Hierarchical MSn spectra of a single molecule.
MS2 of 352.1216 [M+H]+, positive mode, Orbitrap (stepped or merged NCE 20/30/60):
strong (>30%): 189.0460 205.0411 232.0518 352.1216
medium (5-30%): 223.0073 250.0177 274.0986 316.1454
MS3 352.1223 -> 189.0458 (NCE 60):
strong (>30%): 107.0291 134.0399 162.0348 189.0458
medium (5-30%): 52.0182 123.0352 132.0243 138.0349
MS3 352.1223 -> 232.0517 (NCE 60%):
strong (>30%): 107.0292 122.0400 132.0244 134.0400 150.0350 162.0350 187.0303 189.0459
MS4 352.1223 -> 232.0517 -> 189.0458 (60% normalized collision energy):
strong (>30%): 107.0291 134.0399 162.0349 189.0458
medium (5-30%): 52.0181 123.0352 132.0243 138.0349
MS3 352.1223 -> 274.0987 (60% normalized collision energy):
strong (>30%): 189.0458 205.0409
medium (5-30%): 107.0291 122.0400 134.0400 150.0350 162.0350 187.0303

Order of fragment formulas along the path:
C17H20ClFN3O2+ -(C7H14ClNO)-> C10H6FN2O+
C17H20ClFN3O2+ -(C6H13Cl)-> C11H7FN3O2+ -(CHNO)-> C10H6FN2O+
C17H20ClFN3O2+ -(C3H7Cl)-> C14H13FN3O2+
Q: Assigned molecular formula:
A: C17H19ClFN3O2
Q: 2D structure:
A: CC(C)N(C(=O)c1cc(F)ccc1Oc1cncnc1Cl)C(C)C
